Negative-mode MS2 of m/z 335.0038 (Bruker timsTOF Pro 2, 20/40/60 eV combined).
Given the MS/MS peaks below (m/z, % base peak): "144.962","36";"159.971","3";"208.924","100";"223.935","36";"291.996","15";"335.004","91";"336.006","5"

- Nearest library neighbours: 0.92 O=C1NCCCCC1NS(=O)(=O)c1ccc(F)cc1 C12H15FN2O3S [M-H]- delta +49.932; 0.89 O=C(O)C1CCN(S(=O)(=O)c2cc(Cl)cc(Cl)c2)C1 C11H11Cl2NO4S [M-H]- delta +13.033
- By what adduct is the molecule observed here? [M-H]-
- Formulas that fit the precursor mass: C9H17ClO7S2 (+1.9 ppm), C10H19Cl2O4PS (-2.4 ppm), C12H14Cl2N2O3S (+2.6 ppm), C8H10ClFN8S2 (-9.4 ppm), C10H13Cl2F3N2OS (+9.8 ppm); 123 CHNOPSFCl formulas within 10 ppm
- Candidate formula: C12H14Cl2N2O3S
- Output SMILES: c1(Cl)ccc(S(=O)(=O)N2CC(C)C(C(N)=O)C2)cc1Cl
